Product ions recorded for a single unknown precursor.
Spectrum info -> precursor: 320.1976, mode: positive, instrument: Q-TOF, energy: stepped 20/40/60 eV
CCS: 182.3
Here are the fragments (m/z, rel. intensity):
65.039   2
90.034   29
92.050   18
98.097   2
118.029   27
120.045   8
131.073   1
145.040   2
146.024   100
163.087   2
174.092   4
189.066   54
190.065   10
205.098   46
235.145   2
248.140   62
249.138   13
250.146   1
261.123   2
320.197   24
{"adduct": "[M+H]+", "formula": "C17H25N3O3", "smiles": "C1CN(C(=O)c2cccc(NC(=O)NC(C)C)c2)C(C)(C)CO1"}
